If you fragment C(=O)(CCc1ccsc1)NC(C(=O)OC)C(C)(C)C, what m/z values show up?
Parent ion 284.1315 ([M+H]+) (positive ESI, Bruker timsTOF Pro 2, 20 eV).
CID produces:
	86.096[100] "C5H12N+"
	97.011[8] "C5H5S+"
	111.027[11] "C6H7S+"
	139.021[4] "C7H7OS+"
	146.118[40] "C7H16NO2+"
	224.111[78] "C12H18NOS+"
	252.105[6] "C13H18NO2S+"
	284.132[3] "C14H22NO3S+"
CCS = 160.1
